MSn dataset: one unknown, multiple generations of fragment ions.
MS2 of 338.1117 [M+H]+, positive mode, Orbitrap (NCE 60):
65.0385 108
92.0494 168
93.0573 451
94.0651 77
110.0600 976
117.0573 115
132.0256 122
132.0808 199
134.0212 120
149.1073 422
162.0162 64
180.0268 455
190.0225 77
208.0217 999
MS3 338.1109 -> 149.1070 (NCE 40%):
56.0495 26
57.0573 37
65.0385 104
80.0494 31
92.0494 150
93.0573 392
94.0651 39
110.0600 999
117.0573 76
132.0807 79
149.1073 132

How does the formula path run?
C16H15F3N3O2+ -(C7H2F3NO2)-> C9H13N2+
Formula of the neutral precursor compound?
C16H14F3N3O2
SMILES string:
O=C(c1cc(C(F)(F)F)c[nH]c1=O)N(Cc1ccccn1)C1CC1
